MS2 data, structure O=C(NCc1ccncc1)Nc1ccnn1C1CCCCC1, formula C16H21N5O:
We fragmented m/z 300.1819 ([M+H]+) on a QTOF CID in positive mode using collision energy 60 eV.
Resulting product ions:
dominant (above 30% of base peak): 92.0502 [C6H6N+],93.0579 [C6H7N+],135.0557 [C7H7N2O+]. intermediate (5-30%): 80.0503 [C5H6N+],84.0564 [C3H6N3+],107.0611 [C6H7N2+],110.0354 [C4H4N3O+]. minor (below 5%): 82.0407 [C3H4N3+],117.0451 [C7H5N2+].
